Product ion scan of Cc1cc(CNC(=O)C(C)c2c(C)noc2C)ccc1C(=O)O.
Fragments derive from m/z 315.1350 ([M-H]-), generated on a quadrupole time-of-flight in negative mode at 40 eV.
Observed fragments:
83.0510:100 167.0826:73[C8H11N2O2-] 124.0757:13[C7H10NO-] 106.0677:11[C7H8N-] 108.0459:7[C6H6NO-] 151.0517:5[C7H7N2O2-] 80.0509:2[C5H6N-] 147.0810:2
